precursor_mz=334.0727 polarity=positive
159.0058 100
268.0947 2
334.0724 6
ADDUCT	[M+H]+
NEUTRAL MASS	333.0646
FORMULA	C14H14F3NO3S
FRAGMENTS	159.0058 C7H2F3O+
RDBE	7
SMILES	O=C(c1cc(F)c(F)c(F)c1)N(C1CC1)C1CCS(=O)(=O)C1
INSTRUMENT	Bruker timsTOF Pro 2
COLLISION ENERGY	20 eV
CCS	168.5
